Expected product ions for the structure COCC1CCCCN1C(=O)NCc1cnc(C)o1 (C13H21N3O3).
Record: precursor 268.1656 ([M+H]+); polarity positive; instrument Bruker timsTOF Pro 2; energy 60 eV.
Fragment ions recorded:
large [>30%]	79.0548 81.0703 96.0449 96.0811 98.0968
medium [5-30%]	68.0499 70.0661 77.0390
